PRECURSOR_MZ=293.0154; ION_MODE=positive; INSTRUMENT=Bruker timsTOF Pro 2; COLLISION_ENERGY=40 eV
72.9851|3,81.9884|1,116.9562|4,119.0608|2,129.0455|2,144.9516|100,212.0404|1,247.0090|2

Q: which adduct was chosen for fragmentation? [M+H]+
Neutral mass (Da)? 292.0073
What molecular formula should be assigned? C13H9ClN2O2S
Assign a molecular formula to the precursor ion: C13H10ClN2O2S+
Formula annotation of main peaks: 144.9516 C5H2ClOS+, 116.9562 C4H2ClS+
Give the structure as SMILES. O=C1CN(C(=O)c2sccc2Cl)c2ccccc2N1
